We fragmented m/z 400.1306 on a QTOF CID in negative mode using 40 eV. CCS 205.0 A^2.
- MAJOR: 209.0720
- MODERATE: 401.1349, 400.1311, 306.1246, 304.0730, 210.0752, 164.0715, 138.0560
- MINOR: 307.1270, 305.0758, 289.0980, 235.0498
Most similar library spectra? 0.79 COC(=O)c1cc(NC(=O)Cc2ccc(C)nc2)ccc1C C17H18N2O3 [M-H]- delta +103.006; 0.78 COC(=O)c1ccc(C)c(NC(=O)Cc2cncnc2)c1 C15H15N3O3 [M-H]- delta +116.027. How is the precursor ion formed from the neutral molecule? [M-H]-. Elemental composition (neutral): C23H19N3O4. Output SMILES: C1CC(C(=O)Nc2ccc(-c3nc4ccccc4o3)cc2)N(C(=O)c2ccco2)C1.
